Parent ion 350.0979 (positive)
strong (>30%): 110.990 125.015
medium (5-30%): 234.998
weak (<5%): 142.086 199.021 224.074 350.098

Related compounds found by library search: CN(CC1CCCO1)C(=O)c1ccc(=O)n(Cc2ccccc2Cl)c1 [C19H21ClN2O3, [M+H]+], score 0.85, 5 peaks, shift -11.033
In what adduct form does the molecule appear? [M+H]+
Monoisotopic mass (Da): 349.0903
Best-fit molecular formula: C18H20ClNO2S
Ring/double-bond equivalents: 9
Top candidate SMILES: O=C(c1ccsc1)N1CCC(COCc2ccc(Cl)cc2)CC1
MS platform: Orbitrap ID-X
Which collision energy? NCE 30
